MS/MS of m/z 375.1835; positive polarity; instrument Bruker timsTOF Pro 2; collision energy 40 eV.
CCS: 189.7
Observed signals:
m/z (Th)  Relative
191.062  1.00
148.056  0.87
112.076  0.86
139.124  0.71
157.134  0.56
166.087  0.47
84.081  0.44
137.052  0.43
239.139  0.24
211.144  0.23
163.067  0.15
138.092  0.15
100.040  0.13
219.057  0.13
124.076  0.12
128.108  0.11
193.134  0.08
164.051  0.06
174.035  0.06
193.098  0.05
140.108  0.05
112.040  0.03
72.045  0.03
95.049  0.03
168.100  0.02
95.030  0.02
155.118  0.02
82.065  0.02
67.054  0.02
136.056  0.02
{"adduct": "[M+H]+", "neutral_mass": "374.1754", "diagnostic_ions": "84.081 = tetrahydropyridinium (piperidine type)", "formula": "C19H23FN4O3", "smiles": "N(CC)C(=O)C1CCCN(C(=O)CCc2nc(-c3ccc(F)cc3)no2)C1"}
